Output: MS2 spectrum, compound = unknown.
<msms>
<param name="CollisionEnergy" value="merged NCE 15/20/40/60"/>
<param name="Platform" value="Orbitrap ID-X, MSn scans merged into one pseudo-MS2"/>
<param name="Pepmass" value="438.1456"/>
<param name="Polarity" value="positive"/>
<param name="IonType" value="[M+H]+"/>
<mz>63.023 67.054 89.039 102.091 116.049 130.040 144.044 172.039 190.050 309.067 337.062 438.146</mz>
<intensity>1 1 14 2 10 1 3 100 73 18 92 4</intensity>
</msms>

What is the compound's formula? C23H20FN3O5
Inferred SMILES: c1(=O)n(-c2ccc(F)cc2)c(=O)c2oc3ccccc3c2n1CC(=O)NCC1CCCO1
